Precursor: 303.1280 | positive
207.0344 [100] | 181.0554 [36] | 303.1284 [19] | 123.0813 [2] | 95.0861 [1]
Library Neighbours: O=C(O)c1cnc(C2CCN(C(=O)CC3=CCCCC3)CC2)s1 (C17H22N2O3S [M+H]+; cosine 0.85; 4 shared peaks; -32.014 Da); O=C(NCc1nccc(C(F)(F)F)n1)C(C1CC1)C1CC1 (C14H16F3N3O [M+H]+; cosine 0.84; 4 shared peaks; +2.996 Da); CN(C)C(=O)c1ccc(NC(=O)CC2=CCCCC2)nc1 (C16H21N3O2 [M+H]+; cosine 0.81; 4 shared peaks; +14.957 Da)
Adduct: [M+H]+
Candidate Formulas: C15H18N4OS (+2.0 ppm), C13H23N2O2PS (-3.5 ppm), C15H15FN4O2 (+9.3 ppm); 40 CHNOPSFCl formulas within 10 ppm
Formula: C15H18N4OS
Smiles: Cn1cc(-c2csc(NC(=O)CC3=CCCCC3)n2)cn1
Name: 2-(cyclohex-1-en-1-yl)-N-[4-(1-methyl-1H-pyrazol-4-yl)-1,3-thiazol-2-yl]acetamide
Instrument: Bruker timsTOF Pro 2
Collision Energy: 20 eV
Ccs: 175.3
